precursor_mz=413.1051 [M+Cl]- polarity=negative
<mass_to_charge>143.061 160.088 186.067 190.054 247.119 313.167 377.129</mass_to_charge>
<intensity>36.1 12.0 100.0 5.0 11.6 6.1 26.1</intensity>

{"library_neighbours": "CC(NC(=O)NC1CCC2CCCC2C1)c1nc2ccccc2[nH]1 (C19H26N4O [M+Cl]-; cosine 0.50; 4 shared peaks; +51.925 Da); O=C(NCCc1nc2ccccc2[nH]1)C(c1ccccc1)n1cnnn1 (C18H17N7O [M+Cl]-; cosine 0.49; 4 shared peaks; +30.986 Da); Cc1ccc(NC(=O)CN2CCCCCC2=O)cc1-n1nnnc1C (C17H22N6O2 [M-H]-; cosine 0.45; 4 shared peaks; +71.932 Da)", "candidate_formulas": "C17H22N4O4S (-1.3 ppm), C11H23N8O3PS (+1.5 ppm), C17H19F5N2O2 (-2.6 ppm), C9H22Cl2F2N10 (-4.5 ppm), C12H17F3N8O3 (-5.0 ppm); 64 CHNOPSFCl formulas within 5 ppm", "formula": "C17H22N4O4S", "fragments": "377.129 C17H21N4O4S-, 313.167 C17H21N4O2-, 247.119 C12H15N4O2-, 186.067 C10H8N3O-, 160.088 C9H10N3-", "smiles": "CC(NC(=O)N1CCOC2(CCS(=O)(=O)C2)C1)c1nc2ccccc2[nH]1", "instrument": "Orbitrap ID-X", "collision_energy": "30% (normalized)"}
